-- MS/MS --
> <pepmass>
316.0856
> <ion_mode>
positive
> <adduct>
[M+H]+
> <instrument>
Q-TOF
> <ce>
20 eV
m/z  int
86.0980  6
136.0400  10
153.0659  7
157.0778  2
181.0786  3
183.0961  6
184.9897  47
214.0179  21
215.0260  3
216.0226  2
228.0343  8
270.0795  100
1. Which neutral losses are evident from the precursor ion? CH2O2 (formic acid (or H2O + CO)) to 270.0795, C4H8O2 (C4H8O2) to 228.0343
2. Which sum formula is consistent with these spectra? C13H17NO6S
3. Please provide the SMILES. CC(C)CC(NS(=O)(=O)c1cccc2c1OCO2)C(=O)O
4. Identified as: (2R)-2-(1,3-dioxaindane-4-sulfonamido)-4-methylpentanoic acid
